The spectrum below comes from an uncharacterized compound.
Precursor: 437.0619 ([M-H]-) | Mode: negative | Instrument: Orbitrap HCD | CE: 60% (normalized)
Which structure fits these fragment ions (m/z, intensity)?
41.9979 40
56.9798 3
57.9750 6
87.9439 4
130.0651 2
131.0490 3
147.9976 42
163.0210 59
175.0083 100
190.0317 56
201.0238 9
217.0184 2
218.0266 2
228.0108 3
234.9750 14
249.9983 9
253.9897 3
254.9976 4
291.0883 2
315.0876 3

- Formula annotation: C22H18N2O4S2
- Which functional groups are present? imide, methoxy, thioether, benzene ring, thiazole
- Assigned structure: COc1ccc(C2c3sc(=O)[nH]c3SC3C(=O)N(c4ccc(C)cc4)C(=O)C32)cc1
